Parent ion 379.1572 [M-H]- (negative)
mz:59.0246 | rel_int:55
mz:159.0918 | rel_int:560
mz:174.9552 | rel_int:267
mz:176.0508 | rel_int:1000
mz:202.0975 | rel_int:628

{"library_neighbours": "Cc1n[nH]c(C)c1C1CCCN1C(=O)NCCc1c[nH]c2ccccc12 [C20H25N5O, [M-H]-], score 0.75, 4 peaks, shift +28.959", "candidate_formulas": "C17H26F2O7 (-0.5 ppm), C21H21FN4O2 (-1.0 ppm), C14H21FN10S (-2.8 ppm); 45 CHNOPSFCl formulas within 5 ppm", "formula": "C21H21FN4O2", "fragments": "59.0246 CH3N2O-", "smiles": "O=C(NCCc1c[nH]c2ccccc12)NC1CC(=O)N(c2ccc(F)cc2)C1", "instrument": "Orbitrap ID-X", "collision_energy": "30% (normalized)"}
